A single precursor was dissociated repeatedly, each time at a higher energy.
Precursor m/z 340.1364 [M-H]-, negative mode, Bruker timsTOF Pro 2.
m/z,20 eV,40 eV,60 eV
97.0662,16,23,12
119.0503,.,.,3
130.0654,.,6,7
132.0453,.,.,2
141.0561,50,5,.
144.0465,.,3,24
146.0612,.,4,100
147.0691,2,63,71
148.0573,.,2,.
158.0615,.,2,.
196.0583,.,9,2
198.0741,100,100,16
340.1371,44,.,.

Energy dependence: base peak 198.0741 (C10H10F2NO-) at low CE -> 146.0612 (C9H8NO-) at high CE.
FRAGMENTS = 198.0741 C10H10F2NO-; 147.0691 C9H9NO-; 146.0612 C9H8NO-; 141.0561 C7H9O3-; 97.0662 C6H9O-
FORMULA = C17H21F2NO4
SMILES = CC(C)(CC(=O)O)CC(=O)N1CCCc2cc(OC(F)F)ccc21
